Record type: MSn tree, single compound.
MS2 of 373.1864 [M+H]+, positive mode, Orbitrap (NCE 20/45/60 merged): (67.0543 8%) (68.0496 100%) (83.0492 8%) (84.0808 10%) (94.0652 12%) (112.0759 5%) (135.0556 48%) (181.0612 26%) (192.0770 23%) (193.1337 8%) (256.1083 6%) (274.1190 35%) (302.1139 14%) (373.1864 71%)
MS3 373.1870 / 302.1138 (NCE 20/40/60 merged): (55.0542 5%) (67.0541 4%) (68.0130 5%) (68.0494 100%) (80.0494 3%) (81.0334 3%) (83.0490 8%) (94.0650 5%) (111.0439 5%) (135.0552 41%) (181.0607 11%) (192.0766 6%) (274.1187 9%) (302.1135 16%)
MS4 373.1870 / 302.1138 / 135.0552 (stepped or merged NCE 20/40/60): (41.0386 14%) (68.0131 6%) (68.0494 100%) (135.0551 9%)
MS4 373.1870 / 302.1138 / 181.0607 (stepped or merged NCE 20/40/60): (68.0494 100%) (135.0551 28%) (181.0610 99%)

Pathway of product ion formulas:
C19H25N4O4+, minus C4H9N gives C15H16N3O4+, minus C8H9NO3 gives C7H7N2O+
C19H25N4O4+, minus C4H9N gives C15H16N3O4+, minus C7H7NO gives C8H9N2O3+
Formula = C19H24N4O4
Smiles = O=C(c1cc(=O)[nH]c(C2CC2)n1)N1CC2COCC2(C(=O)N2CCCC2)C1
